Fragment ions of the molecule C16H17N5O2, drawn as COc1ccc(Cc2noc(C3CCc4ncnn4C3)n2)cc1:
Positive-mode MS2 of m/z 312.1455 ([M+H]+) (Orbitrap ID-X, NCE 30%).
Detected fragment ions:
95.0851 : 57 <C7H11+>; 112.1117 : 40
121.0645 : 999 <C8H9O+>; 130.1224 : 81
155.0254 : 129; 157.0969 : 28
202.0978 : 39; 312.1452 : 38 <C16H18N5O2+>
